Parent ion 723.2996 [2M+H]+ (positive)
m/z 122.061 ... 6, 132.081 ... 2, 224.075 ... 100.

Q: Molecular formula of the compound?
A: C18H23N3O3S
Q: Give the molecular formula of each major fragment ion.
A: 224.075 C11H14NO2S+, 122.061 C7H8NO+
Q: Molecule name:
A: N-{1-[4-(1,1-dioxo-1lambda6,2-thiazolidin-2-yl)phenyl]ethyl}-3,5-dimethyl-1H-pyrrole-2-carboxamide
Q: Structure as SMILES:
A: Cc1cc(C)c(C(=O)NC(C)c2ccc(N3CCCS3(=O)=O)cc2)[nH]1
Q: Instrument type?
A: Bruker timsTOF Pro 2
Q: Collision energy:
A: 60 eV
Q: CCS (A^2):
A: 249.6
